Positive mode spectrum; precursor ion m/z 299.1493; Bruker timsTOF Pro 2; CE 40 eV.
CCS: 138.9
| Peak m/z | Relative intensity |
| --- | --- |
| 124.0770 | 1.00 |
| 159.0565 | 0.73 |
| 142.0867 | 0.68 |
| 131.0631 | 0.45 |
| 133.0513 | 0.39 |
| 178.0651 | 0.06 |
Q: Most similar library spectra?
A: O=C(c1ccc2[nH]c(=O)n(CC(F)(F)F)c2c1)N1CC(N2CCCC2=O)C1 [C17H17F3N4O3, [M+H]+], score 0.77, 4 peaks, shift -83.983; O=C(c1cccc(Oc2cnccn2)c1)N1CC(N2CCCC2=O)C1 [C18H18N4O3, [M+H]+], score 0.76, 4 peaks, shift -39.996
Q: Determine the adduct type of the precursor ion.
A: [M+H]+
Q: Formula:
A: C16H18N4O2
Q: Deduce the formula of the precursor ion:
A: C16H19N4O2+
Q: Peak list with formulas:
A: 159.0565 C9H7N2O+, 131.0631 C8H7N2+, 124.0770 C7H10NO+
Q: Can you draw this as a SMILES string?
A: O=C(Cc1ccc2cn[nH]c2c1)N1CC(N2CCCC2=O)C1
